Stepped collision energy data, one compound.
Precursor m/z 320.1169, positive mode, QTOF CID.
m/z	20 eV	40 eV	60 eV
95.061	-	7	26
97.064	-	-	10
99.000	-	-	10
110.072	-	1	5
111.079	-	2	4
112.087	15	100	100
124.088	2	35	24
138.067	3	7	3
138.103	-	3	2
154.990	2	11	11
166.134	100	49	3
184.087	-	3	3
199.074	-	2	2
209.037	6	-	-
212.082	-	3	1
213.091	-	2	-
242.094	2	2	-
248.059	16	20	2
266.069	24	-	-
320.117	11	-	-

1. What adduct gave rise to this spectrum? [M+H]+
2. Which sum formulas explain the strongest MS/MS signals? 266.069 C12H13ClN3O2+; 248.059 C12H11ClN3O+; 154.990 C7H4ClO2+; 112.087 C5H10N3+; 99.000 C5H4Cl+; 95.061 C5H7N2+
3. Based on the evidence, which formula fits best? C16H18ClN3O2
4. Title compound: 2-chloro-6-(cyclopropylmethoxy)-N-(3,4-dimethyl-1H-pyrazol-5-yl)benzamide
5. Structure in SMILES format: Cc1n[nH]c(NC(=O)c2c(Cl)cccc2OCC2CC2)c1C
